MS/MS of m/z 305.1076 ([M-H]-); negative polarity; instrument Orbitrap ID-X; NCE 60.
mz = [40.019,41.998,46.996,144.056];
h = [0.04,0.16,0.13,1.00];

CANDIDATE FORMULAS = C14H18N4O2S (-0.6 ppm), C10H21ClF2N2O4 (-3.0 ppm), C8H21Cl2FN6O (+3.5 ppm), C7H21ClFN6O2P (+4.1 ppm); 21 CHNOPSFCl formulas within 5 ppm
FORMULA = C14H18N4O2S
PRECURSOR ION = C14H17N4O2S-
FRAGMENTS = 46.996 CH3S-, 41.998 CNO-, 40.019 C2H2N-
DIAGNOSTIC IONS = 41.998 = cyanate
SMILES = CSCCC(CO)NC(=O)c1cc(-c2ccccn2)n[nH]1
NAME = N-)1-hydroxy-4-(methylsulfanyl)butan-2-yl(-3-(pyridin-2-yl)-1H-pyrazole-5-carboxamide
